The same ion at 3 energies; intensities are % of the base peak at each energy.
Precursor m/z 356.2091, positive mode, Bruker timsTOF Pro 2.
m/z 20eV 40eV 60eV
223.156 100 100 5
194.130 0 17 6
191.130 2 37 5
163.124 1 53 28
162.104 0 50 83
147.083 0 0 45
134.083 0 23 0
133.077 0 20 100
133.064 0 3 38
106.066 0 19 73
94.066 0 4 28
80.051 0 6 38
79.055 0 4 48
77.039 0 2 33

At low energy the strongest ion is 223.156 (C11H19N4O+), but at high energy 133.077 (C8H9N2+) outgrows it.
What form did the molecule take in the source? [M+H]+
Which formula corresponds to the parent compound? C19H25N5O2
What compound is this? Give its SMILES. COCc1n[nH]c(C2CN(C(=O)c3[nH]ccc3C3CC3)CC2C2CC2)n1
